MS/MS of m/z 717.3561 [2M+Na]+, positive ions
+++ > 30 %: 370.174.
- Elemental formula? C18H25N3O4
- What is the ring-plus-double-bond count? 8
- Instrument: Bruker timsTOF Pro 2
- CE: 20 eV
- Collision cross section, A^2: 279.6
